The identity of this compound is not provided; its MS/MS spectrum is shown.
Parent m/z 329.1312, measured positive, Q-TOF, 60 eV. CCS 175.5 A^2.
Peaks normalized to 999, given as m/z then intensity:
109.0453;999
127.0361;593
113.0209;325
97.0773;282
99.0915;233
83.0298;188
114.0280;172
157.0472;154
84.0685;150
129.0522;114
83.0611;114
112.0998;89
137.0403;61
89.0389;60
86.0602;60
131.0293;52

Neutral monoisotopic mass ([M+H]+): 329.1312 - 1.0073 = 328.1239 Da
Mass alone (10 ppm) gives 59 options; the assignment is C15H18F2N2O4, error +1.4 ppm, RDBE 7.
The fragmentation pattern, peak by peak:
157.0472 C8H7F2O+, loss of C7H12N2O3
129.0522 C7H7F2+, loss of C8H12N2O4
127.0361 C7H5F2+, loss of C8H14N2O4
114.0280 C6H4F2+, loss of C9H15N2O4
113.0209 C6H3F2+, loss of C9H16N2O4
109.0453 C7H6F+, loss of C8H13FN2O4; fluorobenzyl
99.0915 C5H11N2+, loss of C10H8F2O4
97.0773 C5H9N2+, loss of C10H10F2O4
84.0685 C4H8N2+, loss of C11H11F2O4
The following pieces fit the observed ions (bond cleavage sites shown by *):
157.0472 *C(C)Oc1cccc(F)c1F
114.0280 *c1cccc(F)c1F
113.0209 *c1cccc(F)c1F
99.0915 *CN1CCN(*)CC1
Annotation: CC(Oc1cccc(F)c1F)C(=O)N1CCN(CC(=O)O)CC1, C15H18F2N2O4
